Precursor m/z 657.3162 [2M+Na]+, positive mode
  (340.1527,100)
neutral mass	317.1627
formula	C18H23NO4
rdbe	8
instrument	Bruker timsTOF Pro 2
collision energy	20 eV
ccs	258.1
